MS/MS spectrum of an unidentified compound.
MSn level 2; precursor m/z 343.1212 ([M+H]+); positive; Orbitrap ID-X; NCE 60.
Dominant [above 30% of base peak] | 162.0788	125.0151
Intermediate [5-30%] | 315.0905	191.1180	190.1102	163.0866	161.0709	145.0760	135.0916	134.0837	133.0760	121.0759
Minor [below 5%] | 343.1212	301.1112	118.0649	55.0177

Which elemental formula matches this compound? C19H19ClN2O2. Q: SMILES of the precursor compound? c12ccc(NC(=O)Cc3ccccc3Cl)cc1CCC(=O)N2CC. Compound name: 2-(2-chlorophenyl)-N-(1-ethyl-2-oxo-1,2,3,4-tetrahydroquinolin-6-yl)acetamide.
